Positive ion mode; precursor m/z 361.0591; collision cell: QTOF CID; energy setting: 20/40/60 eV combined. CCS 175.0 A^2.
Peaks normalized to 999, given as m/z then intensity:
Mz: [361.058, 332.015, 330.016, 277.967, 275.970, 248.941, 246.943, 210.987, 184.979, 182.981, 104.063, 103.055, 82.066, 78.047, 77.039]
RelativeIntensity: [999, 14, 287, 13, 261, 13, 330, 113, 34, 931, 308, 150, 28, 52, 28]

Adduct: [M+H]+
Neutral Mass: 360.0507
Precursor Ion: C14H22BrN2O2S+
Fragments: 330.016 C13H17BrNO2S+, 275.970 C9H11BrNO2S+, 246.943 C8H8BrO2S+, 182.981 C8H8Br+, 104.063 C8H8+, 103.055 C8H7+
Neutral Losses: CH5N (methylamine) to 330.016
Diagnostic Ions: 77.039 = phenyl
Formula: C14H21BrN2O2S
Rdbe: 5
Groups: secondary amine, sulfonamide, benzene ring, piperidine, aryl bromide
Smiles: N(C)C1CCN(S(=O)(=O)c2cc(C)c(Br)cc2C)CC1
